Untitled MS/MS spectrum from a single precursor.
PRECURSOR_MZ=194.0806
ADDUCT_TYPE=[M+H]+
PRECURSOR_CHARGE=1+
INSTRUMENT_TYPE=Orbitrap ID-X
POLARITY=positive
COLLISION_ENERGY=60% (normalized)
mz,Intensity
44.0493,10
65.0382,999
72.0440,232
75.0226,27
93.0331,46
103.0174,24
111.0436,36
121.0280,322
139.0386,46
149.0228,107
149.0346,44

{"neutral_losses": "C2H7N (dimethylamine or ethylamine) to 149.0228", "formula": "C10H11NO3", "rdbe": "6", "smiles": "CN(C)C(=O)c1cccc(C(=O)O)c1"}
